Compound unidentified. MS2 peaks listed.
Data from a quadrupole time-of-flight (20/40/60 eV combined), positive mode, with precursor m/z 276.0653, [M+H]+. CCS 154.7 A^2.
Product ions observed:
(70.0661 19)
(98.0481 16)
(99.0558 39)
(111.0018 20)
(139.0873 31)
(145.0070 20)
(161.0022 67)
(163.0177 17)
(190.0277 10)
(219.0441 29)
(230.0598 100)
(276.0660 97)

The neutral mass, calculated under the [M+H]+ assumption, is 276.0653 - 1.0073 = 275.0580 Da.
Got 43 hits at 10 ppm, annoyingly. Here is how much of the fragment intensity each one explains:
C8H11FN5O3P -1.2 ppm, 97%
C9H13N3O5S +1.6 ppm, 100%
C9H11ClFN5O2 -1.8 ppm, 100%
C11H10N5O2P +3.0 ppm, 94%
Fragment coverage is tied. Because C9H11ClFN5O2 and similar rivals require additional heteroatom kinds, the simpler C9H13N3O5S is chosen (+1.6 ppm; RDBE 5).
Subformula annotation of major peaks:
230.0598 C8H12N3O3S+, loss of formic acid (or H2O + CO) (CH2O2)
219.0441 C7H11N2O4S+, loss of C2H3NO
163.0177 C4H7N2O3S+, loss of C5H7NO2
161.0022 C4H5N2O3S+, loss of C5H9NO2
145.0070 C4H5N2O2S+, loss of C5H9NO3
99.0558 C4H7N2O+, loss of C5H7NO4S
70.0661 C4H8N+, loss of C5H6N2O5S
Proposed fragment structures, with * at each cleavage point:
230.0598 *CN(CC=C)S(=O)(=O)c1c(N)noc1C
163.0177 *S(=O)(=O)c1c(N)noc1C
161.0022 *S(=O)(=O)c1c(N)noc1C
99.0558 *c1c(N)noc1C
The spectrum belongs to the C9H13N3O5S compound O=S(=O)(c1c(N)noc1C)N(CC=C)CC(=O)O.
